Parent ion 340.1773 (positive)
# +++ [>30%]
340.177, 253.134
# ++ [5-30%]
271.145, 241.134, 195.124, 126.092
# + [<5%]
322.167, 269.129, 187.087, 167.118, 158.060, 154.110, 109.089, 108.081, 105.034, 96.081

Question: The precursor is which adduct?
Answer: [M+H]+
Question: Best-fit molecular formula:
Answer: C18H21N5O2
Question: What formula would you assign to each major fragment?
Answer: 271.145 C16H19N2O2+, 253.134 C16H17N2O+, 241.134 C15H17N2O+, 195.124 C9H15N4O+, 126.092 C7H12NO+
Question: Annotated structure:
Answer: c1ccccc1-c1cc(CN2CCCC(O)(Cn3ccnn3)C2)no1
Question: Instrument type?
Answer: Bruker timsTOF Pro 2
Question: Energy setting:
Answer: 20 eV
Question: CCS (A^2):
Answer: 183.9
